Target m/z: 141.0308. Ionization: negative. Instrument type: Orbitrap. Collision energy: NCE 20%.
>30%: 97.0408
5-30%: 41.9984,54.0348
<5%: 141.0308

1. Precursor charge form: [M-H]-
2. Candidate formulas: C5H6N2O3 (+1.7 ppm), C3H8F2N2S (+3.2 ppm)
3. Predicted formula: C5H6N2O3
4. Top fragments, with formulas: 97.0408 C4H5N2O-, 41.9984 CNO-
5. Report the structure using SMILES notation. Cn1c(C(=O)O)c[nH]c1=O
